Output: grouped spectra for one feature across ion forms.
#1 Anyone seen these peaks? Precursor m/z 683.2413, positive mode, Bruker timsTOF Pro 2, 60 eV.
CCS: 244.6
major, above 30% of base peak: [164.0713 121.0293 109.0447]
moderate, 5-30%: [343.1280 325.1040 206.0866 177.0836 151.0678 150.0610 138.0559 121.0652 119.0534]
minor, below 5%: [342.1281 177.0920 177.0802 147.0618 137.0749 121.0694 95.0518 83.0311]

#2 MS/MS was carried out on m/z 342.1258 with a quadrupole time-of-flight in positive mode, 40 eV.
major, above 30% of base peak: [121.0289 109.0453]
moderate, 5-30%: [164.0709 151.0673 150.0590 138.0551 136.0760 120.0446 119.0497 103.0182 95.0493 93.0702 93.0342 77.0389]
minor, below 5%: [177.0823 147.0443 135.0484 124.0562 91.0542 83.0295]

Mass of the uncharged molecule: 341.1170 from 683.2413 as [2M+H]+; 341.1185 from 342.1258 as [M+H]+.
Question: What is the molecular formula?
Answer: C18H16FN3O3
Question: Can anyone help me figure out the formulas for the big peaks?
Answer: from the [M+H]+ precursor, 136.0760 C8H10NO+; 121.0289 C7H5O2+; 109.0453 C7H6F+; 103.0182 C7H3O+; 95.0493 C6H7O+
Question: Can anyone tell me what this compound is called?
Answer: 4-(1-{3-[(4-fluorophenyl)methyl]-1,2,4-oxadiazol-5-yl}ethoxy)benzamide
Question: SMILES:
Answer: CC(Oc1ccc(C(N)=O)cc1)c1nc(Cc2ccc(F)cc2)no1
